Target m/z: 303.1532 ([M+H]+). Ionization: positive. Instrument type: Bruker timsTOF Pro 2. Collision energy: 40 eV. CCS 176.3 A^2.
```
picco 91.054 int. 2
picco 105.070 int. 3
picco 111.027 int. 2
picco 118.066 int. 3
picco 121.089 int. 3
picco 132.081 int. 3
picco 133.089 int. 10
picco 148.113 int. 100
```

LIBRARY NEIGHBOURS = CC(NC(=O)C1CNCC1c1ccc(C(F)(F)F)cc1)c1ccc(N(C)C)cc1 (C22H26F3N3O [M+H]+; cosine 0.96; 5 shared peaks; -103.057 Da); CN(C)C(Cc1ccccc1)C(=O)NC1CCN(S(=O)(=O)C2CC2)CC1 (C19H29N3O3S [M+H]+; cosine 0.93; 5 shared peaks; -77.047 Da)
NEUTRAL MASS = 302.1453
FORMULA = C17H22N2OS
SMILES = c1c(C)cc(C)cc1NC(C)C(=O)NCCc1cccs1
